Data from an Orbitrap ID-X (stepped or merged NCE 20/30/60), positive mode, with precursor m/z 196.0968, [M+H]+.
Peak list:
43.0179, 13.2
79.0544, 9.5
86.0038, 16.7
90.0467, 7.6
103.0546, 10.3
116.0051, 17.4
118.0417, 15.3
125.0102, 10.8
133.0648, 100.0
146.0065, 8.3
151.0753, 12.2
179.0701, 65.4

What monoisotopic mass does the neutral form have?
195.0895
Precursor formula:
C10H14NO3+
Top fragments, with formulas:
179.0701 C10H11O3+, 151.0753 C9H11O2+, 133.0648 C9H9O+, 118.0417 C8H6O+, 103.0546 C8H7+, 90.0467 C7H6+, 79.0544 C6H7+, 43.0179 C2H3O+
Deduce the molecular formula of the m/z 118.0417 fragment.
C8H6O+
What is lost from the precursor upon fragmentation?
H3N (ammonia) to 179.0701
Top-ranked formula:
C10H13NO3
How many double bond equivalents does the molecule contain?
5
Which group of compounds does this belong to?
Carboxylic acids and derivatives
Which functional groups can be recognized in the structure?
carboxylic acid; methoxy; primary amine; benzene ring
Q: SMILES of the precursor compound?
COc1ccc(C(C)(N)C(=O)O)cc1
